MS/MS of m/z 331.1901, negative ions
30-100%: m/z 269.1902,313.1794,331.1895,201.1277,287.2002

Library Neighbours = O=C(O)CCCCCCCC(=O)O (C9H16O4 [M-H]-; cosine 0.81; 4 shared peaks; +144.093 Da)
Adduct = [M-H]-
Neutral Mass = 332.1988
Candidate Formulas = C21H29FS (-0.1 ppm), C15H28F4O3 (-0.2 ppm), C14H29N4O3P (-1.1 ppm), C20H28O4 (-4.2 ppm); 12 CHNOPSFCl formulas within 5 ppm
Formula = C20H28O4
Class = Diterpenoids
Np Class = Terpenoids; Diterpenoids
Smiles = C=C1CC23CC1CCC2C1(C)CCCC(C)(C(=O)O)C1C3C(=O)O
Name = Gibberellin A12
Reported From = Lilium longiflorum, Pisum sativum and 2 more
Instrument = Orbitrap ID-X
Collision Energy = 60% (normalized)
